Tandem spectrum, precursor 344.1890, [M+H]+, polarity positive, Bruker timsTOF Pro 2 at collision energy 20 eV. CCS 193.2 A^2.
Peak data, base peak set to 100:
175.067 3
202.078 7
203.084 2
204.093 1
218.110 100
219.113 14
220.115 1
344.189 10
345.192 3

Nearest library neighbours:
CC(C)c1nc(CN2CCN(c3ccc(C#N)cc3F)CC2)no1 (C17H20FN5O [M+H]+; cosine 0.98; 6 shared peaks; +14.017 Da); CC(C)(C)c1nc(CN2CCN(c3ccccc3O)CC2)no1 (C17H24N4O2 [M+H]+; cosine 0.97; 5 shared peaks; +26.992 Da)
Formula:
C18H22FN5O
Precursor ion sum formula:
C18H23FN5O+
Exercise: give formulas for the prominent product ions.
218.110 C12H13FN3+; 202.078 C11H9FN3+
The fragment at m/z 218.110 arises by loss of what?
C6H10N2O
SMILES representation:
CC(C)Cc1nc(CN2CCN(c3ccc(C#N)cc3F)CC2)no1
